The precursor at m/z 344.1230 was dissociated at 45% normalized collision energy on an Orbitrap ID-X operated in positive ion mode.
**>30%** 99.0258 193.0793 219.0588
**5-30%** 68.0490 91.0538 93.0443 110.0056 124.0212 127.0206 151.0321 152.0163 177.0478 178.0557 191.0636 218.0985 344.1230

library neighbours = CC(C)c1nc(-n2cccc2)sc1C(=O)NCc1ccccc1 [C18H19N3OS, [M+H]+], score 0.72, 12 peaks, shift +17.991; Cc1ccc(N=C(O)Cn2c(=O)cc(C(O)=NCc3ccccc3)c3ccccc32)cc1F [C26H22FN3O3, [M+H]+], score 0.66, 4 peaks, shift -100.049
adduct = [M+H]+
formula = C18H18FN3OS
fragments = 219.0588 C11H11N2OS+, 193.0793 C10H13N2S+, 191.0636 C10H11N2S+, 178.0557 C9H10N2S+, 177.0478 C9H9N2S+, 152.0163 C7H6NOS+, 91.0538 C7H7+, 68.0490 C4H6N+
rdbe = 11
smiles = Cc1ccc(NC(=O)c2sc(-n3cccc3)nc2C(C)C)cc1F
name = N-(3-FLUORO-4-METHYLPHENYL)-4-(PROPAN-2-YL)-2-(1H-PYRROL-1-YL)-1,3-THIAZOLE-5-CARBOXAMIDE
